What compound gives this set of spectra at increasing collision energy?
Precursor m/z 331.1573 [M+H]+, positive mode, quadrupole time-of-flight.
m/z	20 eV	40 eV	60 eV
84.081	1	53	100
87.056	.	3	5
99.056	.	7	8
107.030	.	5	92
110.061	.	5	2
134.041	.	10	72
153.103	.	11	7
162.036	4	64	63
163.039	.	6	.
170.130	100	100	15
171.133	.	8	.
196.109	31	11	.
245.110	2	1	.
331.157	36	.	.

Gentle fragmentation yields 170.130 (C8H16N3O+) as the main ion, while stronger fragmentation makes 84.081 (C5H10N+) the main ion.
- What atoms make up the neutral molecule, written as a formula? C17H19FN4O2
- SMILES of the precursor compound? O=C(c1cc2c(F)cccc2[nH]1)N1CCCC(N2CCNC2=O)C1
- Can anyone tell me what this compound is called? 1-[1-(4-fluoro-1H-indole-2-carbonyl)piperidin-3-yl]imidazolidin-2-one
